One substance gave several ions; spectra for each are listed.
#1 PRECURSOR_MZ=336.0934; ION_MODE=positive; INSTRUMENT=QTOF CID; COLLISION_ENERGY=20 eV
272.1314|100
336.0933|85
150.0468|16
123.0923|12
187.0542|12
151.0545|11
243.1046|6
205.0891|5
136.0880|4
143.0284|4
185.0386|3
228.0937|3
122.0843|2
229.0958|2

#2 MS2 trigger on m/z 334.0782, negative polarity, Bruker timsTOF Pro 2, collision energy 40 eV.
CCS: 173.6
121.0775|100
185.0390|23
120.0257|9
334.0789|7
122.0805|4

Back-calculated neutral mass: 335.0861 from 336.0934 as [M+H]+, 335.0855 from 334.0782 as [M-H]-.
Which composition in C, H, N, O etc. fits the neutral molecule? C14H14FN5O2S. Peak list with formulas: from the [M+H]+ precursor, 187.0542 C7H11N2O2S+, 185.0386 C7H9N2O2S+, 150.0468 C7H5FN3+. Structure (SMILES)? c1(F)cccc2[nH]nc(NS(=O)(=O)c3cc(C4CC4)nn3C)c12.
